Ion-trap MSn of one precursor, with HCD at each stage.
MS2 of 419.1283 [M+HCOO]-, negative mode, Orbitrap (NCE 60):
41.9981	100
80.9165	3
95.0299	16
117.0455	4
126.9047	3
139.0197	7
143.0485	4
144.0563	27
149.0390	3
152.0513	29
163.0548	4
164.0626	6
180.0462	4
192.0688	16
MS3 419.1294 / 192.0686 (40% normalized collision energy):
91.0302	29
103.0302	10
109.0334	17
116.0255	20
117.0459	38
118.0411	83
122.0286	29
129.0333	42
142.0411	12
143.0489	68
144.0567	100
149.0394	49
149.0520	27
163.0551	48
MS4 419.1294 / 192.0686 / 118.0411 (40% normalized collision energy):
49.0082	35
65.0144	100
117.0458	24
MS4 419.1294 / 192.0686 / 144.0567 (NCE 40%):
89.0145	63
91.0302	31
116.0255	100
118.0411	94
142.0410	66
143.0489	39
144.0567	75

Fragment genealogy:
C18H17F2N6O4-, minus C10H10FNO4 gives C8H7FN5-, minus FHN2 gives C8H6N3-
1. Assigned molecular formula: C17H16F2N6O2
2. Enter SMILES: Cc1nnnn1-c1cc(NC(=O)NCC(O)c2ccc(F)cc2)ccc1F
